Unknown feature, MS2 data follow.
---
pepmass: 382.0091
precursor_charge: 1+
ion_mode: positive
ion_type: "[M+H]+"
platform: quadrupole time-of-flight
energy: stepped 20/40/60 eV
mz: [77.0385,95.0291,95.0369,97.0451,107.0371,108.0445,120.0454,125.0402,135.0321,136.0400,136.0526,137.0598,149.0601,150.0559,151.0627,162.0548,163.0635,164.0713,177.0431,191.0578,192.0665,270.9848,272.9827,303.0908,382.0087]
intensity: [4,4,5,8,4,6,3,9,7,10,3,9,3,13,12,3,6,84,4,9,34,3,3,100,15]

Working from [M+H]+: M = 382.0091 - 1.0073 = 381.0018 Da.
Elemental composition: C16H13BrFNO4, +1.6 ppm, RDBE 10.
The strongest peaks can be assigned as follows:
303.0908 C16H14FNO4+, loss of a bromine radical (Br)
191.0578 C10H9NO3+, loss of C6H5BrFO
151.0627 C8H9NO2+, loss of C8H5BrFO2
137.0598 C8H9O2+, loss of C8H5BrFNO2
125.0402 C7H6FO+, loss of C9H8BrNO3
We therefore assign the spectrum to O=C(COc1ccccc1F)Nc1cc2c(cc1Br)OCCO2, a compound of formula C16H13BrFNO4.
